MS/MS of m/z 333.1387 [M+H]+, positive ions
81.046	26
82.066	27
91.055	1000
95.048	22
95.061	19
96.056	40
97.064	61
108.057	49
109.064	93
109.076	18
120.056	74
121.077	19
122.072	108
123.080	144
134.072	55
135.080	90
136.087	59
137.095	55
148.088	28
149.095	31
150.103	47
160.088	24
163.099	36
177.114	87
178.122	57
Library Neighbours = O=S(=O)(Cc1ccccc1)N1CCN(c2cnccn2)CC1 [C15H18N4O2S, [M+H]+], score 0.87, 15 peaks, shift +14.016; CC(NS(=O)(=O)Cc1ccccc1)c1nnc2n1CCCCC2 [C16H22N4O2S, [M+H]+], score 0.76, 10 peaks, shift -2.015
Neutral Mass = 332.1307
Formula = C16H20N4O2S
Smiles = CC1CN(S(=O)(=O)Cc2ccccc2)CCN1c1cnccn1
Instrument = Bruker timsTOF Pro 2
Collision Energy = 40 eV
Ccs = 174.6
